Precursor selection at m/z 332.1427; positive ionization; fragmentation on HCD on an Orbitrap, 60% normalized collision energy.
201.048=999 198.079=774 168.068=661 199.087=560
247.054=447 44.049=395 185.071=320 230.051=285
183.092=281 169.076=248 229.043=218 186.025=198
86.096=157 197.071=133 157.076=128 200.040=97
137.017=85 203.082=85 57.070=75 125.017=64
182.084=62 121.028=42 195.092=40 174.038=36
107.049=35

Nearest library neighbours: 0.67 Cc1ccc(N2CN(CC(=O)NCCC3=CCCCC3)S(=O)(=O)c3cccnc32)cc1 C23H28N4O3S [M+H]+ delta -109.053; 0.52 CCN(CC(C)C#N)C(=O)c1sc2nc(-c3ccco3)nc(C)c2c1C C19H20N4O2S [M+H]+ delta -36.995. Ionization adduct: [M+H]+. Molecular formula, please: C17H21N3O2S. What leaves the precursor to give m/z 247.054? C5H11N. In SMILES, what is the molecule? CCCCN1CN(c2ccc(C)cc2)c2ncccc2S1(=O)=O. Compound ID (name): 2-BUTYL-4-(4-METHYLPHENYL)-3,4-DIHYDRO-2H-PYRIDO[2,3-E][1,2,4]THIADIAZINE 1,1-DIOXIDE.
